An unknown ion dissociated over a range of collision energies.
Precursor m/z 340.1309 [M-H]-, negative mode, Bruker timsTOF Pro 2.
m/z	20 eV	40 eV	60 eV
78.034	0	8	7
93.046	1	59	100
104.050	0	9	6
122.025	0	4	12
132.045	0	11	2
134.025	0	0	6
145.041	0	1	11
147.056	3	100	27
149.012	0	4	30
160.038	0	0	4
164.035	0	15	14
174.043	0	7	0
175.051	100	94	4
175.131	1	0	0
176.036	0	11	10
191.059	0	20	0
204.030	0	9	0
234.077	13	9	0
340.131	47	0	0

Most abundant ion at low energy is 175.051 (C9H7N2O2-); at high energy it is 93.046 (C5H5N2-).
Q: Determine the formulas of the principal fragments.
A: 234.077 C12H12NO4-; 191.059 C10H9NO3-; 176.036 C9H6NO3-; 175.051 C9H7N2O2-; 164.035 C8H6NO3-; 147.056 C8H7N2O-; 145.041 C8H5N2O-; 132.045 C8H6NO-
Q: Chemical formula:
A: C18H19N3O4
Q: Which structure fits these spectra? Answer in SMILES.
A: C(=O)(Nc1ccncc1)C1CC(=O)N(c2ccc(OC)cc2OC)C1
